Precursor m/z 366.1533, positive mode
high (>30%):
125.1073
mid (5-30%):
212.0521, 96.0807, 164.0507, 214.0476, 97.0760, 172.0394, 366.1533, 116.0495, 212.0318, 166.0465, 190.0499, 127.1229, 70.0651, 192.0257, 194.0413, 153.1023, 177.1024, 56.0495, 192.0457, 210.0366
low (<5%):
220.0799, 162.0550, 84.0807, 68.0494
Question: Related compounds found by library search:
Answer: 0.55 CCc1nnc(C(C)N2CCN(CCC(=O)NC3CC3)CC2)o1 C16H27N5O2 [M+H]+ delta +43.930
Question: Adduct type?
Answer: [M+H]+
Question: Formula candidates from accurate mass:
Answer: C10H26F2N5O3PS (-0.5 ppm), C17H18F3N5O (-0.9 ppm), C15H23N7S2 (+1.1 ppm), C18H23NO7 (-3.9 ppm); 34 CHNOPSFCl formulas within 5 ppm
Question: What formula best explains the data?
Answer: C17H18F3N5O
Question: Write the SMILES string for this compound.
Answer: N1(C(=O)c2cn(-c3ccccc3C(F)(F)F)nn2)CCN2CCCC2C1
Question: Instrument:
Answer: Orbitrap ID-X, MSn scans merged into one pseudo-MS2
Question: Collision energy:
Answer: merged NCE 20/30/40/60
